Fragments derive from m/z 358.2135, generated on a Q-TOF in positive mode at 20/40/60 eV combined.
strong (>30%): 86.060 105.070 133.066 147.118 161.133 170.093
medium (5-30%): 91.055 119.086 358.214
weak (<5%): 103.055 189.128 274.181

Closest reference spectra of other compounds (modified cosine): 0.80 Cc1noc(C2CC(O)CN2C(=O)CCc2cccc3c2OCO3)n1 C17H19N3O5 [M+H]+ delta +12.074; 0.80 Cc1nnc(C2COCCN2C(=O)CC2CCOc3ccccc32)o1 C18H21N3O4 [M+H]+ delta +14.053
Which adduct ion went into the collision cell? [M+H]+
What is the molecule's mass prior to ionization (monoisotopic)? 357.2052
Deduce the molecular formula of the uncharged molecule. C20H27N3O3
Common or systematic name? 1-[3-(3-methyl-1,2,4-oxadiazol-5-yl)morpholin-4-yl]-3-[4-(2-methylpropyl)phenyl]propan-1-one
Best-matching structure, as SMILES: c1cc(CC(C)C)ccc1CCC(=O)N1CCOCC1c1nc(C)no1
